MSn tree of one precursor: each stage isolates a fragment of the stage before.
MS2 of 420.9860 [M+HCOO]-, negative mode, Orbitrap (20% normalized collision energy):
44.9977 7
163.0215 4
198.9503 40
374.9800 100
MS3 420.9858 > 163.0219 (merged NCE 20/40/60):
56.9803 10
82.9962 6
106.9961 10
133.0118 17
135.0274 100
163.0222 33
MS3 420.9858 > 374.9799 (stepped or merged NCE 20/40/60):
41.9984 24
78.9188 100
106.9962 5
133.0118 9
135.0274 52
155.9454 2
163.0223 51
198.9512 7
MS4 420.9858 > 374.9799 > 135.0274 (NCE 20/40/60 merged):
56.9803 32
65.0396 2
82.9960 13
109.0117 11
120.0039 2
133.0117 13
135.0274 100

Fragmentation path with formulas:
C17H14BrN2O4S- -(C8H7BrN2O3)-> C9H7OS-
C17H14BrN2O4S- -(CH2O2)-> C16H12BrN2O2S- -(C8H5BrN2O2)-> C8H7S-
1. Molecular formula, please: C16H13BrN2O2S
2. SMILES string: O=C(NCC(c1ccsc1)c1ccco1)c1cncc(Br)c1
3. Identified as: 5-bromo-N-[2-(furan-2-yl)-2-(thiophen-3-yl)ethyl]pyridine-3-carboxamide
